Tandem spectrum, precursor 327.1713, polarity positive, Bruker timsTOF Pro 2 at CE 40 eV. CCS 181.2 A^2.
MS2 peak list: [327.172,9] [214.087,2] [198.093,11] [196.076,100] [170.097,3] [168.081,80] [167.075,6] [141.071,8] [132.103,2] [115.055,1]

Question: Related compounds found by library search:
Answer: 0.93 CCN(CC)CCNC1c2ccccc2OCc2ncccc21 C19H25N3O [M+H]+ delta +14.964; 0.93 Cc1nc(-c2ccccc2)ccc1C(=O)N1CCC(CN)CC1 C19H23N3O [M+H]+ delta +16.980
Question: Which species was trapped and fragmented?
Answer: [M+H]+
Question: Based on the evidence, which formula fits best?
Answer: C19H22N2O3
Question: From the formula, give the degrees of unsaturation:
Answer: 10
Question: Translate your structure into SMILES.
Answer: COC1CC(CO)N(C(=O)c2ccc(-c3ccccc3)nc2C)C1
